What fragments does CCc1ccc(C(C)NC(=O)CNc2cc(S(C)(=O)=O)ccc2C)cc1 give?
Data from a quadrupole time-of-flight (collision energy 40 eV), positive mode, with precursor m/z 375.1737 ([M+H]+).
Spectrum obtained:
x = { 91.055,105.070,133.102,198.060 };
ab = { 3,44,100,44 };
annotation = ["C7H7+","C8H9+","C10H13+","C9H12NO2S+"]
Ion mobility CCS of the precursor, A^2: 187.9
